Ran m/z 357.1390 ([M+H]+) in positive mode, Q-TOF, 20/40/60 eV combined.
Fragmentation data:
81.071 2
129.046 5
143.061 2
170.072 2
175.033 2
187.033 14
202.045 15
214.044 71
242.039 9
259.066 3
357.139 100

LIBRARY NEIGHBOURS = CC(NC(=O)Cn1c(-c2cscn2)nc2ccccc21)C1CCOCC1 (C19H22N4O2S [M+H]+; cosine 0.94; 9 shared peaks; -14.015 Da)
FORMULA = C18H20N4O2S
PRECURSOR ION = C18H21N4O2S+
FRAGMENTS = 242.039 C12H8N3OS+; 214.044 C11H8N3S+; 202.045 C10H8N3S+
SMILES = O=C(Cn1c(-c2cscn2)nc2ccccc21)NC1CCCOCC1
NAME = N-(oxepan-4-yl)-2-[2-(1,3-thiazol-4-yl)-1H-1,3-benzodiazol-1-yl]acetamide
